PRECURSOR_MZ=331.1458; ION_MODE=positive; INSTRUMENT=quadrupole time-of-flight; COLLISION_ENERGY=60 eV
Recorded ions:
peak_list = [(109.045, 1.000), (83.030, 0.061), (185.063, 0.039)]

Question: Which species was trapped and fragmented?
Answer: [M+H]+
Question: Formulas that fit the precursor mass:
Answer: C12H25Cl2FN4O (-1.3 ppm), C18H19FN2O3 (+1.7 ppm), C11H27N2O5PS (+2.1 ppm), C16H16F2N6 (-5.8 ppm); 57 CHNOPSFCl formulas within 10 ppm
Question: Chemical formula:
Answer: C18H19FN2O3
Question: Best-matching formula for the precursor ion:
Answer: C18H20FN2O3+
Question: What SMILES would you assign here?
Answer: CC(C)CN(Cc1ccccc1F)C(=O)c1cc(C(=O)O)ccn1
